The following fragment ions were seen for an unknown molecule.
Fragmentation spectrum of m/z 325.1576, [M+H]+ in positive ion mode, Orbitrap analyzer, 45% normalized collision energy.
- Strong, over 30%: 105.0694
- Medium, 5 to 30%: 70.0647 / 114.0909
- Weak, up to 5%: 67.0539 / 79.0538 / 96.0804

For [M+H]+ the neutral molecule weighs 325.1576 - 1.0073 = 324.1503.
Formula: C16H24N2O3S, -1.4 ppm, RDBE 6 (one of 20 candidates at 5 ppm).
Product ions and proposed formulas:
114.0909 C6H12NO+, loss of C10H13NO2S
105.0694 C8H9+, loss of C8H16N2O3S
96.0804 C6H10N+, loss of C10H15NO3S
70.0647 C4H8N+, loss of C12H17NO3S
Give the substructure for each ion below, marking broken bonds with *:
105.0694 *CCc1ccccc1
Best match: O=S(=O)(CCc1ccccc1)NC1CN(C2CCOCC2)C1 [C16H24N2O3S]
